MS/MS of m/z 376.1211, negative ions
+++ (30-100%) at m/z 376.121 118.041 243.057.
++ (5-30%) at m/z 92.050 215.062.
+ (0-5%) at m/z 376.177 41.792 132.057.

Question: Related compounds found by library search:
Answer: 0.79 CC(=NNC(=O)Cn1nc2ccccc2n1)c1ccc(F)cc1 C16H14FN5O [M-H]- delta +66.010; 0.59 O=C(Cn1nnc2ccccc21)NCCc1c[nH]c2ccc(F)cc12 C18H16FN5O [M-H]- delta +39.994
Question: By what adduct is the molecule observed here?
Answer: [M-H]-
Question: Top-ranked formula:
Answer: C20H16FN5O2
Question: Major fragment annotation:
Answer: 132.057 C7H6N3-, 118.041 C6H4N3-
Question: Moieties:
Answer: amide, benzene ring, pyridine, aryl fluoride
Question: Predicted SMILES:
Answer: O=C(Cn1nnc2ccccc21)NCc1ccc(Oc2cccnc2)c(F)c1
Question: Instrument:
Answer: Orbitrap ID-X
Question: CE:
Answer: NCE 20
